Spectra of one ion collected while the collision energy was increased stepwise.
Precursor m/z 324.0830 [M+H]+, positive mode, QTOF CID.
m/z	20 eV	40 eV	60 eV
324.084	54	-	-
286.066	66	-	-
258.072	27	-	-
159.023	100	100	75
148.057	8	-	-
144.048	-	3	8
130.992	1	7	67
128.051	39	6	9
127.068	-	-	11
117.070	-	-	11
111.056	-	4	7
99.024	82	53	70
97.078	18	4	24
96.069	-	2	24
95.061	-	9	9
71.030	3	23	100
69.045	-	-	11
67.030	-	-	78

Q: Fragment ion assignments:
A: 128.051 C6H7FNO+, 99.024 C5H4FO+, 97.078 C5H9N2+, 96.069 C5H8N2+, 71.030 C4H4F+, 69.045 C3H5N2+
Q: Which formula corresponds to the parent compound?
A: C11H15F2N3O4S
Q: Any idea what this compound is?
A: 1-[(1-ethyl-1H-pyrazol-4-yl)sulfonyl]-4,4-difluoropiperidine-3-carboxylic acid
Q: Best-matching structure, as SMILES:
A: CCn1cc(S(=O)(=O)N2CCC(F)(F)C(C(=O)O)C2)cn1
